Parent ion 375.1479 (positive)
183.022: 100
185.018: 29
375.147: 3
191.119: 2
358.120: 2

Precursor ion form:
[M+H]+
Monoisotopic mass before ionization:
374.1397
Formula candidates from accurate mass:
C12H21F3N4O6 (-1.9 ppm), C20H23ClN2O3 (+2.4 ppm), C25H23ClO (-8.3 ppm); 106 CHNOPSFCl formulas within 10 ppm
Formula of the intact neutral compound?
C20H23ClN2O3
Elemental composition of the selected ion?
C20H24ClN2O3+
Identify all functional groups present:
amide, secondary amine, benzene ring, aryl chloride
Any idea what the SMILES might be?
CCCC(=O)Nc1cccc(CNCc2cc(Cl)c3c(c2)OCCO3)c1
MS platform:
Bruker timsTOF Pro 2
Which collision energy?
20 eV
CCS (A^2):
197.5
